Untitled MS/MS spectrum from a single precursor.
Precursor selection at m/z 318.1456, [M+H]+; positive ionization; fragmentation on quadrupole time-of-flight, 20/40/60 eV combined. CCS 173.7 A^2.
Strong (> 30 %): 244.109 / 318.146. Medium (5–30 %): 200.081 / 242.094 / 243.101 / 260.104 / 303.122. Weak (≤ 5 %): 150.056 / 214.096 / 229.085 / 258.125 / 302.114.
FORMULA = C16H19N3O4
SMILES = O(C)c1cc(OC)ccc1-c1nnc2n1CCC(C(=O)OC)C2
